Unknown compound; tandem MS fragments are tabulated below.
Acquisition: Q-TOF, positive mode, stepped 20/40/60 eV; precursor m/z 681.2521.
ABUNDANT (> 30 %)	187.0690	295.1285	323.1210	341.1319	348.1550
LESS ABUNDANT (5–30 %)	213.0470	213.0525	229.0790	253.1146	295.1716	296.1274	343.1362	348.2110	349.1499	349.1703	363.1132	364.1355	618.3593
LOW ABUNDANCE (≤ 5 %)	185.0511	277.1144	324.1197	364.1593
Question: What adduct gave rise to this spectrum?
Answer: [2M+H]+
Question: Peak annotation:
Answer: 253.1146 C13H15F2N2O+, 213.0470 C9H7F2N2O2+
Question: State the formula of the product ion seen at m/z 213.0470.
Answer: C9H7F2N2O2+
Question: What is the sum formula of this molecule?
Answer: C16H18F2N2O4
Question: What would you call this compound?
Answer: 1-{[(5-acetamido-2,4-difluorophenyl)carbamoyl]methyl}cyclopentane-1-carboxylic acid
Question: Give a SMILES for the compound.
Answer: CC(=O)Nc1cc(NC(=O)CC2(C(=O)O)CCCC2)c(F)cc1F
